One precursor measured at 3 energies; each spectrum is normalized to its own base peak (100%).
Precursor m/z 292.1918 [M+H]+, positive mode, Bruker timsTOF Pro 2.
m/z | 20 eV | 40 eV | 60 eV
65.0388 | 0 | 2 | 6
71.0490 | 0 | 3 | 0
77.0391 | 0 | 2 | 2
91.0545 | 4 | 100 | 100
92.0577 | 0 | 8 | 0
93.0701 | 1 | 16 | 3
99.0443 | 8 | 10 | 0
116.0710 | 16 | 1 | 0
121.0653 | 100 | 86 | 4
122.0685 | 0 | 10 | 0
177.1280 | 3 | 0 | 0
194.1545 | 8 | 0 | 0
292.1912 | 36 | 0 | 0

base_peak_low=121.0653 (C8H9O+); base_peak_high=91.0545 (C7H7+)
Q: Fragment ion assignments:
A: 121.0653 C8H9O+; 116.0710 C5H10NO2+; 93.0701 C7H9+; 91.0545 C7H7+
Q: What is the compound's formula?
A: C17H25NO3
Q: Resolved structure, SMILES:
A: COc1ccccc1CC(NC(=O)C1CCOC1)C(C)C
